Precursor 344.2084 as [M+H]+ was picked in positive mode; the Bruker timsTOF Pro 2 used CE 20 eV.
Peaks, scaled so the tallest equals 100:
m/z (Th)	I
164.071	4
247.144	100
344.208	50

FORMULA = C18H25N5O2
FRAGMENTS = 247.144 C14H19N2O2+; 164.071 C9H10NO2+
SMILES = Cc1nc(C)n(CC2CCCN2Cc2cccc(OCC(N)=O)c2)n1
